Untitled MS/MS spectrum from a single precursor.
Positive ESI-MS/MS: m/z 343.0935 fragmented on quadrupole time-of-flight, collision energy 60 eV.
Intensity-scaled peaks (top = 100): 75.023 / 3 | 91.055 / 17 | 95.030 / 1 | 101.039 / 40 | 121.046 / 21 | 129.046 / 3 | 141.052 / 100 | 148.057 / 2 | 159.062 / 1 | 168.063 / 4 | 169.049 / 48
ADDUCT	[M+H]+
FORMULA	C15H16F2N2O3S
SMILES	o1nc(C2(S(C)(=O)=O)CCC2)nc1-c1ccc(C(C)(F)F)cc1
